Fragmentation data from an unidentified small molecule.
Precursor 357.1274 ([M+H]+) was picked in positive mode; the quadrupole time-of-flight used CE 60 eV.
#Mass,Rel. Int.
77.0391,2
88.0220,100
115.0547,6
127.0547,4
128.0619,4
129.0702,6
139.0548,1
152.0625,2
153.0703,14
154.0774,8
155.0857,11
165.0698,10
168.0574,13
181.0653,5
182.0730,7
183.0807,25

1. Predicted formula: C19H20N2O3S
2. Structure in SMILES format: CC(=O)N1CSCC1C(=O)NCc1cccc(Oc2ccccc2)c1
